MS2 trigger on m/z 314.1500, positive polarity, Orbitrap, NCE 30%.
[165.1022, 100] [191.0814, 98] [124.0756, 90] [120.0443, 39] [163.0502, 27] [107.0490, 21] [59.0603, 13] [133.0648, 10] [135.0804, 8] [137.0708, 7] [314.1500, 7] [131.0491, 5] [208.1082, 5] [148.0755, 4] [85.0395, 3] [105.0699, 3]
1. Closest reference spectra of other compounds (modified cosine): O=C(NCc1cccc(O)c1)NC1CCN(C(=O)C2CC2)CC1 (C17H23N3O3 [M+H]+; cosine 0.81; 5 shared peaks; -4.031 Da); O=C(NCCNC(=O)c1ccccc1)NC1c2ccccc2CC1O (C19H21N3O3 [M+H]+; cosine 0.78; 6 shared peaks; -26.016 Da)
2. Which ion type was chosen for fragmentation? [M+H]+
3. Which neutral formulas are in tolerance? C17H19N3O3 (+0.3 ppm), C10H19N9OS (-1.9 ppm), C14H23ClF3NO (+2.2 ppm), C12H20ClN7O (+3.0 ppm); 17 CHNOPSFCl formulas within 5 ppm
4. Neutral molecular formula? C17H19N3O3
5. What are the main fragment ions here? 191.0814 C10H11N2O2+; 165.1022 C9H13N2O+; 163.0502 C8H7N2O2+; 137.0708 C7H9N2O+; 133.0648 C9H9O+; 124.0756 C7H10NO+; 120.0443 C7H6NO+; 107.0490 C7H7O+
6. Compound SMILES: CCOc1ccccc1C=NNC(=O)Nc1ccc(OC)cc1
